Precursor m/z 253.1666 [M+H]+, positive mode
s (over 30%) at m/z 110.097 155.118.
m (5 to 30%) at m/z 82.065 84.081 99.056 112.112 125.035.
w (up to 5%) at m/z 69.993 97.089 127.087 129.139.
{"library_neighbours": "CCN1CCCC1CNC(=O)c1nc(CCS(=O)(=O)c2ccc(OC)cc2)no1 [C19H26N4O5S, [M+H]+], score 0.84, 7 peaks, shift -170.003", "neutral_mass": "252.1586", "formula": "C12H20N4O2", "fragments": "155.118 C8H15N2O+, 129.139 C7H17N2+, 125.035 C5H5N2O2+, 112.112 C7H14N+, 110.097 C7H12N+, 99.056 C4H7N2O+, 84.081 C5H10N+, 82.065 C5H8N+", "smiles": "CCN1CCC(CNC(=O)Nc2cc(C)on2)C1", "name": "3-[(1-ethylpyrrolidin-3-yl)methyl]-1-(5-methyl-1,2-oxazol-3-yl)urea", "instrument": "Bruker timsTOF Pro 2", "collision_energy": "40 eV", "ccs": "156.5"}
